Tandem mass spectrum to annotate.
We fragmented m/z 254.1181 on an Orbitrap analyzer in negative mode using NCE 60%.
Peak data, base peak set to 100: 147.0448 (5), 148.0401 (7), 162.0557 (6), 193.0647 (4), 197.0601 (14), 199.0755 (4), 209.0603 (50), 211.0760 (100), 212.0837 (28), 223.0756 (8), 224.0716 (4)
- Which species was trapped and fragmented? [M-H]-
- What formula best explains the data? C16H17NO2
- Give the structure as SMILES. Oc1cc2c(cc1O)C(c1ccccc1)CNCC2
